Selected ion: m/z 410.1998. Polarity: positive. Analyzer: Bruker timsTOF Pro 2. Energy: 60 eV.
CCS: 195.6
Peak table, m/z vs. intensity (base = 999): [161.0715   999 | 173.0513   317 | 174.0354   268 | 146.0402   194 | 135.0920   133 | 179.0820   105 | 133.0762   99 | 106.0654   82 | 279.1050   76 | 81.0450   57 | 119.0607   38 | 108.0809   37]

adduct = [M+H]+
formula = C22H24FN5O2
groups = amide; benzene ring; pyridine; pyrazole; aryl fluoride
smiles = CC(C)NC(=O)c1cnn2c1CC(CNC(=O)c1cc(F)cc3cccnc13)CC2
